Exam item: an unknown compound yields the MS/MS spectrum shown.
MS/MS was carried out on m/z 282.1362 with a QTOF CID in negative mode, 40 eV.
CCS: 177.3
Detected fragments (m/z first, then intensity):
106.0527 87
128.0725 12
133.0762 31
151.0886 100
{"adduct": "[M-H]-", "formula": "C15H17N5O", "groups": "aniline nitrogen, nitrile, pyridine, pyrazole", "smiles": "N#Cc1ncccc1NCC1CCCOC1c1cn[nH]c1"}
